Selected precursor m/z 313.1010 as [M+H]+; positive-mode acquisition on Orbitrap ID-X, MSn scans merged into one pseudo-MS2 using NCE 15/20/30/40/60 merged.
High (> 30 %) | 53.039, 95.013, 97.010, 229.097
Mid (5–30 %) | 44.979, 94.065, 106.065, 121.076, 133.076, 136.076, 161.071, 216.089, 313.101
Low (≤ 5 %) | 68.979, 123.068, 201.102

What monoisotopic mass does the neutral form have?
312.0932
Elemental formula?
C17H16N2O2S
Which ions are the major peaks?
229.097 C13H13N2O2+; 161.071 C9H9N2O+; 97.010 C5H5S+; 95.013 C5H3O2+; 53.039 C4H5+
Connectivity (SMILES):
Cc1cc(NCc2cccs2)ccc1NC(=O)c1ccco1
